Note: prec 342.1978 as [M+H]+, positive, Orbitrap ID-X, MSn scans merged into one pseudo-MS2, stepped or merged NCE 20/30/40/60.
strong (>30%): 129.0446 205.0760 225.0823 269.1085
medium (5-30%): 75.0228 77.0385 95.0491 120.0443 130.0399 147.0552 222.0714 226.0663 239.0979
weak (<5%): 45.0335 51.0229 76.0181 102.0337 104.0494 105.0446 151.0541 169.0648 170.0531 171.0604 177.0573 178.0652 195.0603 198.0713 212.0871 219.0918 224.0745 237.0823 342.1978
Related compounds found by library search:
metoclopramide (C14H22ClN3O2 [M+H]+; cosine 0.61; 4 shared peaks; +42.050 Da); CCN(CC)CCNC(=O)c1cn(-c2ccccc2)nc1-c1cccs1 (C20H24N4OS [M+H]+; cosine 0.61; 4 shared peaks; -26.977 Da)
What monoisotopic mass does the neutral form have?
341.1903
Candidate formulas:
C20H24FN3O (+0.5 ppm), C12H28FN5O3S (+2.4 ppm), C17H25F2N3O2 (-2.8 ppm), C10H25F2N9S (-4.8 ppm); 16 CHNOPSFCl formulas within 5 ppm
Deduce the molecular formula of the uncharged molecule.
C20H24FN3O
Ion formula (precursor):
C20H25FN3O+
Give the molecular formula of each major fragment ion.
269.1085 C16H14FN2O+, 239.0979 C15H12FN2+, 226.0663 C14H9FNO+, 225.0823 C14H10FN2+, 222.0714 C15H9FN+, 205.0760 C14H9N2+, 129.0446 C8H5N2+, 77.0385 C6H5+
Which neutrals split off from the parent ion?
C4H11N (diethylamine) to 269.1085
Class-specific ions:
77.0385 = phenyl
Total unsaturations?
10
Functional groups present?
lactam, tertiary amine, aniline nitrogen, benzene ring, aryl fluoride
Annotation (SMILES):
CCN(CC)CCN1C(=O)c2ccccc2NC1c1cccc(F)c1
